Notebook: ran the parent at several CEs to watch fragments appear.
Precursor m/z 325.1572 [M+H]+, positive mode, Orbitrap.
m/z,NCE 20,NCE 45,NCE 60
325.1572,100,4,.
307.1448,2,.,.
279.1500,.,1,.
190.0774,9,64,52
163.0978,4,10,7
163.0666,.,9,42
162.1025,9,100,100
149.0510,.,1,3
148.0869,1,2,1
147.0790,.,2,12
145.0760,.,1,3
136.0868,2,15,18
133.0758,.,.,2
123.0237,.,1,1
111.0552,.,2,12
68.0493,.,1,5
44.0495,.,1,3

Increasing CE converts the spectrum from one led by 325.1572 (C17H18FN6+) to one led by 162.1025 (C9H12N3+).
Identify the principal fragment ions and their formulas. 190.0774 C10H9FN3+; 163.0978 C8H11N4+; 162.1025 C9H12N3+; 136.0868 C7H10N3+
Candidate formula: C17H17FN6
Please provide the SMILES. Cc1ccnc(N2CCN(c3ncnc4cc(F)ccc34)CC2)n1
